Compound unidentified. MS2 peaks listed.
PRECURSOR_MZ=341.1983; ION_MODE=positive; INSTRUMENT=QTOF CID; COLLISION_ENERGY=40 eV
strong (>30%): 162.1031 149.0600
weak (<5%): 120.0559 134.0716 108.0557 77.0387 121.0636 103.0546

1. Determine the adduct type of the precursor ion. [M+H]+
2. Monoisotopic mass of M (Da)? 340.1899
3. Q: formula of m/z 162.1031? C9H12N3+
4. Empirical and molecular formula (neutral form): C19H24N4O2
5. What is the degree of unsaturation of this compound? 10
6. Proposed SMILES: CN(Cc1cccc2c1OCCO2)CC1CCCN1c1cccnn1
7. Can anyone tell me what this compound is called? [(2,3-dihydro-1,4-benzodioxin-5-yl)methyl](methyl){[1-(pyridazin-3-yl)pyrrolidin-2-yl]methyl}amine
